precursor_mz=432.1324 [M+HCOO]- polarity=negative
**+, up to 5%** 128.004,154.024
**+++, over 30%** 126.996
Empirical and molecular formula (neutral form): C20H22ClN3O3
Molecular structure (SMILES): CC(Oc1ccccc1Cl)C(=O)NC1CCN(C(=O)c2ccncc2)CC1
Which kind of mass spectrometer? Bruker timsTOF Pro 2
Energy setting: 60 eV
CCS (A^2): 204.8
